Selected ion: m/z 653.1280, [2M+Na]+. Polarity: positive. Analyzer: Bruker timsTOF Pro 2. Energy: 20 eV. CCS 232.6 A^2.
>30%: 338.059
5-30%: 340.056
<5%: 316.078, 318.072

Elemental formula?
C14H18ClNO3S
